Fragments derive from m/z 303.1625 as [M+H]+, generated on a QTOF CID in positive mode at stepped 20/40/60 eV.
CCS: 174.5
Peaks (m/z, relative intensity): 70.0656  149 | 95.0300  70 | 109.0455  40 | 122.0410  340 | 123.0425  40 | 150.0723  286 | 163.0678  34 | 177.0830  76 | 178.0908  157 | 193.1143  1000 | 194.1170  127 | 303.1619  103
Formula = C16H19FN4O
Smiles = Fc1ccccc1N1CCN(Cc2noc(C3CC3)n2)CC1
Name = 1-[(5-cyclopropyl-1,2,4-oxadiazol-3-yl)methyl]-4-(2-fluorophenyl)piperazine
